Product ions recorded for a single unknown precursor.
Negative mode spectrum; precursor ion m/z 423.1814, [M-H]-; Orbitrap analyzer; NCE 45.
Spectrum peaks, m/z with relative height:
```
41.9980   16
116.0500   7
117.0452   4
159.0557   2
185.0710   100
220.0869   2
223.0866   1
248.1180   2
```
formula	C26H24N4O2
groups	amide, methoxy, benzene ring, indole, imidazole
smiles	COCCn1c(C(=O)NC(c2ccccc2)c2nc3ccccc3[nH]2)cc2ccccc21
